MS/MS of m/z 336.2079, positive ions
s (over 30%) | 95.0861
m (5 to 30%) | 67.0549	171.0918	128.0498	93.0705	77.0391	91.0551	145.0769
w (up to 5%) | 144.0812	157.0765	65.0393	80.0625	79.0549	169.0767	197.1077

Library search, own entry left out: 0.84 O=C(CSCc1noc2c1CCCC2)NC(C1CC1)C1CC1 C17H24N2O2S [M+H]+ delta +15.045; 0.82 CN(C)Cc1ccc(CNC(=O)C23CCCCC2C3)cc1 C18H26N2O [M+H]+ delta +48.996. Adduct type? [M+H]+. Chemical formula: C21H25N3O. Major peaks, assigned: 171.0918 C11H11N2+, 145.0769 C9H9N2+, 128.0498 C9H6N+, 95.0861 C7H11+, 93.0705 C7H9+, 91.0551 C7H7+, 77.0391 C6H5+, 67.0549 C5H7+. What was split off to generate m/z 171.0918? C10H15NO. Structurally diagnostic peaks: 77.0391 = phenyl. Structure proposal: CC1(C(=O)N2CCN(c3ccc4ccccc4n3)CC2)CC=CCC1. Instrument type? Bruker timsTOF Pro 2. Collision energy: 60 eV. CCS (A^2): 179.6.
